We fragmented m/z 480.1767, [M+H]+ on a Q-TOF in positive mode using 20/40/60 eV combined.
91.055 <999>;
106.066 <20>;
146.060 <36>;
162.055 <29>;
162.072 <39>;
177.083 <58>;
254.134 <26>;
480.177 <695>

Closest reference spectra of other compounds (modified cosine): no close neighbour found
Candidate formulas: C16H27F2N9O2S2 (-0.6 ppm), C17H33Cl2F2N5O2S (-1.2 ppm), C26H26FN3O3S (+3.2 ppm), C15H29Cl2F6N5O (+8.5 ppm); 269 CHNOPSFCl formulas within 10 ppm
What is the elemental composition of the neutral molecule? C26H26FN3O3S
Suggested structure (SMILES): O=C1CCc2cc(S(=O)(=O)NC3CN(Cc4ccccc4)CC3c3ccc(F)cc3)ccc2N1
